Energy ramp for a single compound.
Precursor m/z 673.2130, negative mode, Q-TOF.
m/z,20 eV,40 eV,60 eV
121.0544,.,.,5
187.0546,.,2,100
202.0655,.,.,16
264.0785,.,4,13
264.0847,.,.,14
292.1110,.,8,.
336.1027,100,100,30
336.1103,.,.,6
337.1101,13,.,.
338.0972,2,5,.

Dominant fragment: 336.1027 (C15H18N3O4S-) at low energy, 187.0546 (C7H11N2O2S-) at high energy.
Question: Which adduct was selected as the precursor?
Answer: [2M-H]-
Question: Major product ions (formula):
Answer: 336.1027 C15H18N3O4S-; 202.0655 C7H12N3O2S-; 187.0546 C7H11N2O2S-
Question: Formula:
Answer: C15H19N3O4S
Question: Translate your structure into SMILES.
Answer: CCn1nc(C)c(S(=O)(=O)Nc2cccc(C(=O)O)c2C)c1C
